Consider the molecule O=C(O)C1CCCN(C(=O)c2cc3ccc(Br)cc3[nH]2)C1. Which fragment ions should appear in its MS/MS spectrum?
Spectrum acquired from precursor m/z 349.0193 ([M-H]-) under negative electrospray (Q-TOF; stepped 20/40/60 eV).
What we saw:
+++ >30%	193.9607 [C8H5BrN-] / 305.0292 [C14H14BrN2O-] / 349.0194 [C15H14BrN2O3-]
++ 5-30%	78.9182 [Br-] / 236.9663 [C9H6BrN2O-]
+ <5%	331.0092 [C15H12BrN2O2-]
